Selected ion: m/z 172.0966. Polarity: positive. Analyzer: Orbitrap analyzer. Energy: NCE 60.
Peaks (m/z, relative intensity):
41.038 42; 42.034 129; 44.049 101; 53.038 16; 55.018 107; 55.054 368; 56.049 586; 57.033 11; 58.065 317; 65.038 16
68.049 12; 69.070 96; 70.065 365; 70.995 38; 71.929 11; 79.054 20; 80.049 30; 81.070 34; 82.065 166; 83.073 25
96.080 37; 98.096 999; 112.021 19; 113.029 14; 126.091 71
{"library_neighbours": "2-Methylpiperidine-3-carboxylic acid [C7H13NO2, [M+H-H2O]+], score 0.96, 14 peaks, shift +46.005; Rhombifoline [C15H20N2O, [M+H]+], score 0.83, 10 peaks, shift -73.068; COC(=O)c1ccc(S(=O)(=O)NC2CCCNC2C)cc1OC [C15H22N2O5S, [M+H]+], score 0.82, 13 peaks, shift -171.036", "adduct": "[M+H]+", "neutral_mass": "171.0895", "formula": "C8H13NO3", "fragments": "98.096 C6H12N+, 70.065 C4H8N+, 58.065 C3H8N+, 56.049 C3H6N+, 55.054 C4H7+", "smiles": "CC(C(=O)O)N1CCCCC1=O"}
